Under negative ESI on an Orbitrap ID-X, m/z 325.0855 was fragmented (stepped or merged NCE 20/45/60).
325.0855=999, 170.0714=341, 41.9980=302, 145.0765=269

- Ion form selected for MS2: [M-H]-
- Which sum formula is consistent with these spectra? C17H15ClN4O
- Main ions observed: 170.0714 C10H8N3-; 145.0765 C9H9N2-; 41.9980 CNO-
- To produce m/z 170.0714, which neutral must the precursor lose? C7H6ClNO
- Tentative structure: Cc1ccn2c(C(=O)NN=Cc3ccc(Cl)cc3)c(C)nc2c1
